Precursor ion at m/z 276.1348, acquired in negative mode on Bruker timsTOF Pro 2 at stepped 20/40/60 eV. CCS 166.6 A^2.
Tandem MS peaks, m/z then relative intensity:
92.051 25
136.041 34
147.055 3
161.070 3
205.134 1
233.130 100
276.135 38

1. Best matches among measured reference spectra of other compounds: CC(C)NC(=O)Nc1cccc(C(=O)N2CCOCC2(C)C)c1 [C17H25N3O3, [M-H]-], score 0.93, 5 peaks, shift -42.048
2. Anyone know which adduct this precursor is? [M-H]-
3. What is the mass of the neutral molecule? 277.1426
4. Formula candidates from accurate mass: C12H21F2N3S (-1.3 ppm), C14H19N3O3 (-2.0 ppm), C10H23N5S2 (+9.3 ppm); 12 CHNOPSFCl formulas within 10 ppm
5. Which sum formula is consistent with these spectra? C14H19N3O3
6. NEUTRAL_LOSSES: CHNO (isocyanic acid) to 233.130
7. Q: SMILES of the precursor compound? CC1(C)COCCN1C(=O)c1cccc(NC(N)=O)c1
8. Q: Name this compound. [3-(3,3-dimethylmorpholine-4-carbonyl)phenyl]urea
